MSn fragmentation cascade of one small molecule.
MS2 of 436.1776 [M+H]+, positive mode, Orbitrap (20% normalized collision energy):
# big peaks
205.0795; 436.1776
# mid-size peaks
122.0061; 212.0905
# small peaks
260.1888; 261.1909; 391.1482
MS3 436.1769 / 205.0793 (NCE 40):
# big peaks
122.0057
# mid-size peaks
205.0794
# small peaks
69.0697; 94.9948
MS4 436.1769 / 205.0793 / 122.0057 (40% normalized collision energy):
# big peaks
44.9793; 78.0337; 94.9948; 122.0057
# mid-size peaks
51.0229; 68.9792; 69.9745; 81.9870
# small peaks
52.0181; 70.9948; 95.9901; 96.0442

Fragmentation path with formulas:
C21H25F3N5S+, minus C10H12F3N3 gives C11H13N2S+, minus C5H9N gives C6H4NS+
Chemical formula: C21H24F3N5S. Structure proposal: N#Cc1ccc(CN2CCC(N3CCN(c4cccc(C(F)(F)F)n4)CC3)CC2)s1.
